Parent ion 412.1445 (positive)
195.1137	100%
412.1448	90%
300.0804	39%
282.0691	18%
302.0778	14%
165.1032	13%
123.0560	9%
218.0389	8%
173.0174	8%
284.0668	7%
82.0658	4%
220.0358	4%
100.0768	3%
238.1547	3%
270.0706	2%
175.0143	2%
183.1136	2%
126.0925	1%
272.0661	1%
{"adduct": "[M+H]+", "formula": "C19H23ClFN3O4", "precursor_ion": "C19H24ClFN3O4+", "fragments": "300.0804 C14H16ClFNO3+; 282.0691 C14H14ClFNO2+; 218.0389 C9H10ClFNO2+", "smiles": "CC(Oc1ccc(F)cc1Cl)C(=O)NC1(c2nc(C(C)C)no2)CCOCC1", "name": "2-(2-chloro-4-fluorophenoxy)-N-{4-[3-(propan-2-yl)-1,2,4-oxadiazol-5-yl]oxan-4-yl}propanamide", "instrument": "Bruker timsTOF Pro 2", "collision_energy": "20 eV", "ccs": "193.5"}
